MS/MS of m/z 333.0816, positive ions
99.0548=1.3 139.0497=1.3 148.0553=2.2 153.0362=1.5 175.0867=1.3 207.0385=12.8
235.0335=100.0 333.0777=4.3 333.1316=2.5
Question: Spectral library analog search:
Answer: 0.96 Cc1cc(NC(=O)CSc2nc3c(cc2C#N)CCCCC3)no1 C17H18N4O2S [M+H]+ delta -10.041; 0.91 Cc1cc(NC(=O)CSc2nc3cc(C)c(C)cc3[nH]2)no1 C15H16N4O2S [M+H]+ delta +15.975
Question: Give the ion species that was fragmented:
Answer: [M+H]+
Question: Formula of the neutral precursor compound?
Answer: C15H13FN4O2S
Question: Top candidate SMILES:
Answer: Cc1cc(NC(=O)CSc2nccn2-c2ccc(F)cc2)no1
Question: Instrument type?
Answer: Orbitrap ID-X
Question: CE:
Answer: NCE 30%
